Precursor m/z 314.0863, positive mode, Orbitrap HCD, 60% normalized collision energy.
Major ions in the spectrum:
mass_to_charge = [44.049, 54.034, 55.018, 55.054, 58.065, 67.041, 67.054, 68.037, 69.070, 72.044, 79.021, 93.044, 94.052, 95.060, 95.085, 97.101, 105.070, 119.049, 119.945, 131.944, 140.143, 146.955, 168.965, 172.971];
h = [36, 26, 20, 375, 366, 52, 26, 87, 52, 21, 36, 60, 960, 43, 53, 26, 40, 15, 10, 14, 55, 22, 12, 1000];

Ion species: [M+H]+. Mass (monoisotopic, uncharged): 313.0790. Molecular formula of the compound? C13H20BrN3O. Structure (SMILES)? CC(C(=O)NCCC1CCCC1)n1cc(Br)cn1.
